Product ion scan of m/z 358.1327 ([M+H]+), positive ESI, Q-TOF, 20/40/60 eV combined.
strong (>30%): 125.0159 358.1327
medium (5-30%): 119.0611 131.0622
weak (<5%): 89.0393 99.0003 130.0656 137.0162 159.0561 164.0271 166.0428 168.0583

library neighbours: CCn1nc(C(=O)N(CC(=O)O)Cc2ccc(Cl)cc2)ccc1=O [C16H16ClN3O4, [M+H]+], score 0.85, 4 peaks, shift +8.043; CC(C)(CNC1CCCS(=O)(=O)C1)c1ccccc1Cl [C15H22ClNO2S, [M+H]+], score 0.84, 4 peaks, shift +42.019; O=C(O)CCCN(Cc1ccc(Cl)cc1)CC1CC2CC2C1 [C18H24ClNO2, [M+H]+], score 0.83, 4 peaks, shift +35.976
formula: C19H20ClN3O2
precursor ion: C19H21ClN3O2+
fragments: 125.0159 C7H6Cl+; 119.0611 C7H7N2+; 89.0393 C7H5+
diagnostic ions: 125.0159 = chlorobenzyl
smiles: O=C(Cn1cnc2ccccc21)N(CCCO)Cc1cccc(Cl)c1
